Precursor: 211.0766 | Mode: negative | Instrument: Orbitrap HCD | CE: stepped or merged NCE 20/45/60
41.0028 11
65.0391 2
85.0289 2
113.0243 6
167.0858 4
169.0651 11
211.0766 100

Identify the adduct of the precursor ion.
[M-H]-
neutral_monoisotopic_mass:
212.0837
Candidate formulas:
C14H12O2 (+0.7 ppm), C6H16N2O4S (+3.8 ppm), C8H18Cl2N2 (-3.9 ppm), C9H13ClN4 (+4.7 ppm); 9 CHNOPSFCl formulas within 5 ppm
Elemental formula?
C14H12O2
Can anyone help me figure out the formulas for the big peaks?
167.0858 C13H11-
RDBE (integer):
9
What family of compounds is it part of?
Stilbenes
What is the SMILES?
c1ccccc1C=Cc1cc(O)cc(O)c1
What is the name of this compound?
Pinosylvin
Predominant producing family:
Pinaceae
